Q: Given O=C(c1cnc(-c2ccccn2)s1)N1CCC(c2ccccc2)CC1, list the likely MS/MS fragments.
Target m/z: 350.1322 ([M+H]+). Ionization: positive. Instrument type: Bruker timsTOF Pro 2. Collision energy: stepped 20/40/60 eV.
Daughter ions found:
intense: 350.1333 [C20H20N3OS+]
moderate: 189.0124 [C9H5N2OS+] 163.0304 161.0174 [C8H5N2S+] 145.1014 [C11H13+] 122.0063 117.0703 [C9H9+] 105.0450 91.0546 [C7H7+]
faint: 130.0780 [C10H10+] 115.0546 [C9H7+] 108.0452 [C6H6NO+]
CCS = 191.8
